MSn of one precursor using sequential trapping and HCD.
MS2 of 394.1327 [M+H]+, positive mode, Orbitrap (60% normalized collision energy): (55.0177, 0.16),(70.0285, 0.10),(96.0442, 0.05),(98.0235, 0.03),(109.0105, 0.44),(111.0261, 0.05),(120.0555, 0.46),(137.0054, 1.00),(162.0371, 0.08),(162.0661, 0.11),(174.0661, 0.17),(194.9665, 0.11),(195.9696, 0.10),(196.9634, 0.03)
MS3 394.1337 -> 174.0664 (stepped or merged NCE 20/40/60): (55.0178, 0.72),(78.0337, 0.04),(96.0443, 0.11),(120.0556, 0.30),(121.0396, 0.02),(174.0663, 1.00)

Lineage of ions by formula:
C20H20N5O2S+ -(C11H12N2OS)-> C9H8N3O+
Neutral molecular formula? C20H19N5O2S
Predicted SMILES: O=C(CC(c1ccsc1)n1cccc1)NCCc1nc(-c2ccccn2)no1
